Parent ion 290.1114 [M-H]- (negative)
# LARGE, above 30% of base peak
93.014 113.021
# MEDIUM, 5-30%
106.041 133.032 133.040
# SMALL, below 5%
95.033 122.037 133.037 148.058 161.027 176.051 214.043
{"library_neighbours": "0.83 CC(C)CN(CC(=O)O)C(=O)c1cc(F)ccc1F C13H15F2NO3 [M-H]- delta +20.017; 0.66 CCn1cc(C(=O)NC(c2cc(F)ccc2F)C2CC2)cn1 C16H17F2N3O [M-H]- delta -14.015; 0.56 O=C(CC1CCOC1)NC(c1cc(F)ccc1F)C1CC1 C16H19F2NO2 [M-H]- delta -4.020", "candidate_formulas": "C15H15F2N3O (+1.2 ppm), C13H20F2NO2P (-4.5 ppm), C12H22ClN3OS (+5.0 ppm), C10H15F6N3 (+5.7 ppm), C15H18FN3S (-6.4 ppm); 24 CHNOPSFCl formulas within 10 ppm", "formula": "C15H15F2N3O", "groups": "amide, benzene ring, pyrazole, aryl fluoride", "smiles": "Cn1cc(C(=O)NC(c2cc(F)ccc2F)C2CC2)cn1", "instrument": "Bruker timsTOF Pro 2", "collision_energy": "40 eV", "ccs": "169.6"}
